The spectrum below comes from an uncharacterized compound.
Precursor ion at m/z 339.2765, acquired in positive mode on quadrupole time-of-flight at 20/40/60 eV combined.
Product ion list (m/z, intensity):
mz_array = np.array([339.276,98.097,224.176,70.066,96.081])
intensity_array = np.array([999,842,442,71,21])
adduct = [M+H]+
formula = C18H34N4O2
smiles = C1CC(NC(=O)N2CCCOC(C)C2)CCN1C1CCN(C)CC1
